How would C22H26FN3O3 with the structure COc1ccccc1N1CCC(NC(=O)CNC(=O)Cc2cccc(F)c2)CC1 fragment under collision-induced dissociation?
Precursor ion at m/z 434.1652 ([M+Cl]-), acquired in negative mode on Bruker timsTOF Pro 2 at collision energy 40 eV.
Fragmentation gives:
peak 262.1563 100 = C14H20N3O2-
peak 288.1349 75 = C15H18N3O3-
peak 398.1951 4
